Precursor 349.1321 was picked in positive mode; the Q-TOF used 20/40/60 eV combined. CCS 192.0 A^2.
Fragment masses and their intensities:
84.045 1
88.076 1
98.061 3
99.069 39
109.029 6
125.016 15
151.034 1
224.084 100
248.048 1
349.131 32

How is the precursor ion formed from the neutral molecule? [M+H]+
Exact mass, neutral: 348.1241
Elemental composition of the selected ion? C18H22ClN2O3+
Which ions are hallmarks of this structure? 125.016 = chlorobenzyl
What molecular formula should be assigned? C18H21ClN2O3
SMILES: Cc1ccoc1C(=O)NC(c1ccc(Cl)cc1)C1CN(C)CCO1
Substance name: N-[(4-chlorophenyl)(4-methylmorpholin-2-yl)methyl]-3-methylfuran-2-carboxamide
